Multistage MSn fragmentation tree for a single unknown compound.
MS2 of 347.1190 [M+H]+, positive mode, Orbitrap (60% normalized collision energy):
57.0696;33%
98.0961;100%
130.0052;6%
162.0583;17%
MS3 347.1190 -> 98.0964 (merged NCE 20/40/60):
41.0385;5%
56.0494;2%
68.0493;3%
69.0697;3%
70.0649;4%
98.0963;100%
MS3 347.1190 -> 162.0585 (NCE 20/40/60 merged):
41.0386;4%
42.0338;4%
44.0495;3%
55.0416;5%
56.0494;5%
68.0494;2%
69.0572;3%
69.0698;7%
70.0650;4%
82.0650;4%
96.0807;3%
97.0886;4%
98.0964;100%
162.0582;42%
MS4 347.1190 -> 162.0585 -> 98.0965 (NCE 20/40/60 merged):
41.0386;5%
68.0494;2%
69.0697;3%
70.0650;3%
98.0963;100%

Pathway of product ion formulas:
C15H24ClN2O3S+ -(C9H12ClNO3S)-> C6H12N+
C15H24ClN2O3S+ -(C9H12ClNO)-> C6H12NO2S+ -(O2S)-> C6H12N+
Formula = C15H23ClN2O3S
Smiles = CC(C)CS(=O)(=O)N1CCC(COc2ccncc2Cl)CC1
Name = 3-chloro-4-{[1-(2-methylpropanesulfonyl)piperidin-4-yl]methoxy}pyridine
